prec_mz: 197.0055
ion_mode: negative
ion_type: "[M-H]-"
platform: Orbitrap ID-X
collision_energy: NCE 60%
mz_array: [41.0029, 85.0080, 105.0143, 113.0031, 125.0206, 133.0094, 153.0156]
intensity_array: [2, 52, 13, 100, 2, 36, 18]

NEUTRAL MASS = 198.0129
PRECURSOR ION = C9H3F2O3-
FRAGMENTS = 153.0156 C8H3F2O-, 133.0094 C8H2FO-, 113.0031 C8HO-
NEUTRAL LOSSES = CO2 (carbon dioxide) to 153.0156
FORMULA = C9H4F2O3
RDBE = 7
GROUPS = carboxylic acid, benzene ring, furan, aryl fluoride
NAME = 4,6-difluoro-1-benzofuran-3-carboxylic acid
SMILES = C(=O)(O)c1coc2cc(F)cc(F)c12
